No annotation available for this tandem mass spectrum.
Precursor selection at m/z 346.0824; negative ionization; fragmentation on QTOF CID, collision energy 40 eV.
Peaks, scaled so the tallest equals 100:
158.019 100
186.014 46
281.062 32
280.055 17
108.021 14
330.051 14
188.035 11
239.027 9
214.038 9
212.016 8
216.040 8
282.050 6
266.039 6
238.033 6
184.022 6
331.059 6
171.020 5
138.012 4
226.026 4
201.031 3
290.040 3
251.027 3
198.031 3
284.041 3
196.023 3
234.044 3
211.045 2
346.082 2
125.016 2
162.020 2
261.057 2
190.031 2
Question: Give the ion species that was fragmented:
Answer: [M-H]-
Question: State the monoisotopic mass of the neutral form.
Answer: 347.0893
Question: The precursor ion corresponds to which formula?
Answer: C14H12F4N3O3-
Question: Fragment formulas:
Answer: 330.051 C13H8F4N3O3-; 281.062 C12H9F2N3O3-; 280.055 C12H8F2N3O3-; 266.039 C11H6F2N3O3-; 214.038 C11H6N2O3-
Question: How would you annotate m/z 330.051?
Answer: C13H8F4N3O3-
Question: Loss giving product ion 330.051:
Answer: CH4
Question: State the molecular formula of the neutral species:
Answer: C14H13F4N3O3
Question: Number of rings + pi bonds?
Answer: 8
Question: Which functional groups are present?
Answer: amide, methoxy, benzene ring, pyrazole
Question: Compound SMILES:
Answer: c1(OC(F)F)cc(C(=O)Nc2cnn(CC(F)F)c2)ccc1OC
Question: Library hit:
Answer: N-[1-(2,2-difluoroethyl)-1H-pyrazol-4-yl]-3-(difluoromethoxy)-4-methoxybenzamide
